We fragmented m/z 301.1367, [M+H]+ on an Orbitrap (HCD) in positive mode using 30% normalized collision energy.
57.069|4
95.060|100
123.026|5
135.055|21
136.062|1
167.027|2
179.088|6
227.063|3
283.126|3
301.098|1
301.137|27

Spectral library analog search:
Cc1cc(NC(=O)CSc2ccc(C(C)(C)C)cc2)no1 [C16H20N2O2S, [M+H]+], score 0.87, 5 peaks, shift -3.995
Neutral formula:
C17H20N2OS
Molecular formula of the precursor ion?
C17H21N2OS+
Count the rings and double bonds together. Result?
9
Can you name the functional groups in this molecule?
amide; thioether; benzene ring; pyridine
Structure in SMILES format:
CC(C)(C)c1ccc(SCC(=O)Nc2ccccn2)cc1
